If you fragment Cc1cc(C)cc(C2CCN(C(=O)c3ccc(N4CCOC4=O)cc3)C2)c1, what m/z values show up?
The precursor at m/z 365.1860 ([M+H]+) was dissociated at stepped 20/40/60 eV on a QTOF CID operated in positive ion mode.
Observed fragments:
- 190.051,100
- 365.187,85
- 146.061,22
- 117.058,17
- 91.055,13
- 118.064,8
- 159.118,3
- 129.071,3
- 144.094,3
CCS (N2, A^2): 199.1
